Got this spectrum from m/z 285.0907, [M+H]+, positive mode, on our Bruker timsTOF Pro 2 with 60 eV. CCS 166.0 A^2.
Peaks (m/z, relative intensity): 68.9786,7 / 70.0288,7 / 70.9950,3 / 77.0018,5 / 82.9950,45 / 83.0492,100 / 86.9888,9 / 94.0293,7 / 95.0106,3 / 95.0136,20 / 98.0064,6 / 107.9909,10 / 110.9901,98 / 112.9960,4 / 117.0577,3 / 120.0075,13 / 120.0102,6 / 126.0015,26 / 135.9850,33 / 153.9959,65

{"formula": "C12H16N2O4S", "groups": "amide, methoxy, thiophene", "smiles": "COC1(CNC(=O)c2cc(C(N)=O)cs2)CCOC1"}
